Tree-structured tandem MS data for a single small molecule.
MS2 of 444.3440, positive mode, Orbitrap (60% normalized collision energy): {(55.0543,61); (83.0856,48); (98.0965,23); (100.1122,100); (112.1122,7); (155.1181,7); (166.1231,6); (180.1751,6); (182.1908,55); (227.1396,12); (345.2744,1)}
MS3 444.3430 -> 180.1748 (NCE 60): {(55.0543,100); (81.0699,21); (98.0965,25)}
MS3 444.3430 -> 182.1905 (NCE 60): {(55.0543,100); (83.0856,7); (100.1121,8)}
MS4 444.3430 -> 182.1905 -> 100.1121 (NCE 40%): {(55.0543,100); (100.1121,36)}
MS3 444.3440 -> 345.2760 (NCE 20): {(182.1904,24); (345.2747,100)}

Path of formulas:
C23H46N3O5+ -(C11H24N2O5)-> C12H22N+
C23H46N3O5+ -(C11H22N2O5)-> C12H24N+ -(C6H10)-> C6H14N+
C23H46N3O5+ -(C5H9NO)-> C18H37N2O4+
- PRECURSOR_TYPE: [M+H]+
- Give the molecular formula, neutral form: C23H45N3O5
- Report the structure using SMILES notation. CC(C)(C)NC(=O)N(CCCCCCN1CC(O)C(O)C(O)C1CO)C1CCCCC1
